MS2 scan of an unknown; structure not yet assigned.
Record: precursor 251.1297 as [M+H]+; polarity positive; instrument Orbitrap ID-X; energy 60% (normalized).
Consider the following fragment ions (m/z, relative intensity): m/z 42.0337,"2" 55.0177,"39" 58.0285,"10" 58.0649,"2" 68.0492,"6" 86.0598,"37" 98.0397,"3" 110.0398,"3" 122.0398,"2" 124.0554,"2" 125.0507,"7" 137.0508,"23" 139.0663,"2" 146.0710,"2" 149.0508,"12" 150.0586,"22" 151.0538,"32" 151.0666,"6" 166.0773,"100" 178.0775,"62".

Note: [M+H]+ assumed; M = 251.1297 - 1.0073 = 250.1224 Da.
The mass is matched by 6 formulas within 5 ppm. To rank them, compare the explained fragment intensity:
C12H15FN4O -2.3 ppm, 91%
C15H14N4 +2.3 ppm, 55%
C7H18N6O2S +4.9 ppm, 30%
C11H19FO5 +3.1 ppm, 10%
Unlike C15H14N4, C12H15FN4O can explain m/z 55.0177, namely as C3H3O+.
Taking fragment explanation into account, C12H15FN4O ranks highest (-2.3 ppm; RDBE 7).
Main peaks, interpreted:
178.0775 C9H9FN3+, loss of C3H7NO
166.0773 C8H9FN3+, loss of C4H7NO
151.0666 C8H8FN2+, loss of C4H8N2O
150.0586 C8H7FN2+, loss of C4H9N2O
149.0508 C8H6FN2+, loss of C4H10N2O
137.0508 C7H6FN2+, loss of C5H10N2O
86.0598 C4H8NO+, loss of C8H8FN3
58.0285 C2H4NO+, loss of C10H12FN3
55.0177 C3H3O+, loss of C9H13FN4
Structural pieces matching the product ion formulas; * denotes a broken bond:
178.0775 *CNc1nc2ccc(F)cc2n1C
166.0773 *Nc1nc2ccc(F)cc2n1C
151.0666 *c1nc2ccc(F)cc2n1C
150.0586 *c1nc2ccc(F)cc2n1C
In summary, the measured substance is C(CC(=O)NC)Nc1nc2ccc(F)cc2n1C, of composition C12H15FN4O.
